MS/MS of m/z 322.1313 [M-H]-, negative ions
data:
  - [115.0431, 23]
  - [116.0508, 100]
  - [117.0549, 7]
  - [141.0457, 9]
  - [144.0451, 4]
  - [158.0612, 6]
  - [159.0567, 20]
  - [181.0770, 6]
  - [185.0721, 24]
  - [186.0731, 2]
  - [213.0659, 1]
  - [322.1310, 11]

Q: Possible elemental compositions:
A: C17H17N5O2 (+1.1 ppm), C15H22N3O3P (-4.0 ppm), C12H17F4N5O (+5.1 ppm), C14H23F2NO3S (+5.9 ppm); 34 CHNOPSFCl formulas within 10 ppm
Q: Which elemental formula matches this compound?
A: C17H17N5O2
Q: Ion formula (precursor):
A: C17H16N5O2-
Q: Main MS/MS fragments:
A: 185.0721 C11H9N2O-, 181.0770 C12H9N2-, 159.0567 C9H7N2O-, 158.0612 C10H8NO-, 144.0451 C9H6NO-, 141.0457 C9H5N2-, 116.0508 C8H6N-, 115.0431 C8H5N-
Q: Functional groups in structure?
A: amide, lactam, benzene ring, indole, pyrazole
Q: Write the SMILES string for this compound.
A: Cn1cc(N2CCC(NC(=O)c3ccc4cc[nH]c4c3)C2=O)cn1
Q: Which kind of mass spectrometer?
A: Bruker timsTOF Pro 2
Q: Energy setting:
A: 40 eV
Q: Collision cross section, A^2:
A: 187.2
